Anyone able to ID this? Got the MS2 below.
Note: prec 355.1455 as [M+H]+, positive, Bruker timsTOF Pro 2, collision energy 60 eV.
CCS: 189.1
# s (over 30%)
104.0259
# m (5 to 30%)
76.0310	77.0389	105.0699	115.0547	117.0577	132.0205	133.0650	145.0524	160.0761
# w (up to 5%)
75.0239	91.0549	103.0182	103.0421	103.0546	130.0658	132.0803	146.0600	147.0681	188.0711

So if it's [M+H]+, the molecule itself is 355.1455 - 1.0073 = 354.1382 Da.
Exam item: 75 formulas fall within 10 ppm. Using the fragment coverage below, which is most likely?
C20H19FN2O3 +0.7 ppm, 100%
C16H18N8S +2.0 ppm, 100%
C17H20F2N2O4 -2.5 ppm, 100%
C23H18N2O2 +3.9 ppm, 100%
C12H18N8O5 -5.1 ppm, 100%
No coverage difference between C20H19FN2O3 and C16H18N8S was observed; formula = C20H19FN2O3 (+0.7 ppm, RDBE 12).
How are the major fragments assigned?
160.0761 C10H10NO+, loss of C10H10FNO2
145.0524 C9H7NO+, loss of C11H13FNO2
133.0650 C9H9O+, loss of C11H11FN2O2
132.0205 C8H4O2+, loss of C12H16FN2O
117.0577 C8H7N+, loss of C12H13FNO3
115.0547 C9H7+, loss of C11H13FN2O3
104.0259 C7H4O+, loss of C13H16FN2O2
77.0389 C6H5+, loss of C14H15FN2O3; phenyl
76.0310 C6H4+, loss of C14H16FN2O3
Annotated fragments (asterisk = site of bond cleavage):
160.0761 *c1ccc(C(=O)NC2CC2)cc1
145.0524 *c1ccc2c(c1)CN(*)CCO2
132.0205 *C(=O)c1ccc(C(*)=O)cc1
77.0389 *c1ccc(*)cc1
Output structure O=C(NC1CC1)c1ccc(C(=O)N2CCOc3ccc(F)cc3C2)cc1, formula C20H19FN2O3.
